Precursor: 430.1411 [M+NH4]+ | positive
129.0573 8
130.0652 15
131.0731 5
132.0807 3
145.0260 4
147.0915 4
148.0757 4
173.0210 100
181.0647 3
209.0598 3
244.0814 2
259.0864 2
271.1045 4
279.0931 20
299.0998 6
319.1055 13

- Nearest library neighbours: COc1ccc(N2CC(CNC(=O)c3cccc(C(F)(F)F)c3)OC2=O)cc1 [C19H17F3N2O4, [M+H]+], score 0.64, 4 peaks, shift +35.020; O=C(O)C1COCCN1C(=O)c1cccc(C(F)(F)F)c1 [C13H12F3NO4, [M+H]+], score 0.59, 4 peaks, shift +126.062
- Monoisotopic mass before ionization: 412.1068
- What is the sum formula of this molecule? C19H19F3N2O3S
- Exercise: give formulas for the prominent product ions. 319.1055 C17H14F3N2O+, 279.0931 C17H12FN2O+, 271.1045 C16H13F2N2+, 173.0210 C8H4F3O+, 147.0915 C9H11N2+, 131.0731 C9H9N+, 130.0652 C9H8N+, 129.0573 C9H7N+
- functional_groups: amide; aniline nitrogen; sulfonamide; benzene ring; trifluoromethyl
- Suggested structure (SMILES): CCS(=O)(=O)N1CCCc2cc(NC(=O)c3ccccc3C(F)(F)F)ccc21
- MS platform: Orbitrap ID-X
- Which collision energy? NCE 60
